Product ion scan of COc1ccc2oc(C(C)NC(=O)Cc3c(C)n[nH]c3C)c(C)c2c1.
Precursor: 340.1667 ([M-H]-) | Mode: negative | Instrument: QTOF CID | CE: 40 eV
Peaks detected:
{94.0530, 29%}
{107.0613, 45%}
{117.0352, 4%}
{133.0638, 8%}
{145.0284, 15%}
{146.0376, 24%}
{158.0501, 6%}
{161.0607, 7%}
{174.0563, 10%}
{178.0974, 9%}
{183.0121, 6%}
{189.0798, 100%}
{198.0282, 11%}
{198.0348, 5%}
{198.0563, 9%}
{340.1668, 7%}
CCS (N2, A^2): 189.9
